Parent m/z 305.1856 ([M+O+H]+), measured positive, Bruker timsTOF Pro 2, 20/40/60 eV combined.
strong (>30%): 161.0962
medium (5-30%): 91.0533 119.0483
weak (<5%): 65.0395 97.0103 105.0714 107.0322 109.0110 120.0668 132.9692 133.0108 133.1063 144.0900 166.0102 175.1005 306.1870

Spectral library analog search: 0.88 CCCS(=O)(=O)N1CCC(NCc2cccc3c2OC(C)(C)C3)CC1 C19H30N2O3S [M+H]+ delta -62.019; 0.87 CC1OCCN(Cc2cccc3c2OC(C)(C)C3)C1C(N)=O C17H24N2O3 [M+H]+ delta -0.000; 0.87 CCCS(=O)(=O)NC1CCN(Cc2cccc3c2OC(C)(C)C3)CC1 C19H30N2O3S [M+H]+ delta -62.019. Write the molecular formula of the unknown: C17H24N2O2. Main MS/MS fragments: 161.0962 C11H13O+; 119.0483 C8H7O+; 91.0533 C7H7+. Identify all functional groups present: amide; tertiary amine; benzene ring; piperidine. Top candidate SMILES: CC1(C)Cc2cccc(CN3CCCC(C(N)=O)C3)c2O1.
